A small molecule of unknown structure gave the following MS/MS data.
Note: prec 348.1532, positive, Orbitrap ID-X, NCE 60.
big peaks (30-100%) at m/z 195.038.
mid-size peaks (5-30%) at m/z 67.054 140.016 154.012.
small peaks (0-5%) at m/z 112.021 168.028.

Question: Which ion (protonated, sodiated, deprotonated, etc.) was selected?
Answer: [M+H]+
Question: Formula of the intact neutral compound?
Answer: C18H22FN3OS
Question: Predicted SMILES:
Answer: O=C(CN(C)c1nc2c(F)cccc2s1)NCCC1=CCCCC1
